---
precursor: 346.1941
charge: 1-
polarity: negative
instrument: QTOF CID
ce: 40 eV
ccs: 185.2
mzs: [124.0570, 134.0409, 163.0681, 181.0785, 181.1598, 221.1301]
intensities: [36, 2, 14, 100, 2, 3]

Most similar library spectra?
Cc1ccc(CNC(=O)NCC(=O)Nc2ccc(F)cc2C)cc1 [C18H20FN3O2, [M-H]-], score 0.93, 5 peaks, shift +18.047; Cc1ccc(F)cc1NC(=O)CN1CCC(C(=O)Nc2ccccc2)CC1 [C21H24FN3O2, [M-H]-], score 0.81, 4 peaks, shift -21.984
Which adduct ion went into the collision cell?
[M-H]-
MolecularFormula:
C19H26FN3O2
Structure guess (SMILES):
Cc1ccc(F)cc1NC(=O)CNC(=O)NC(C)C1CC2CCC1C2
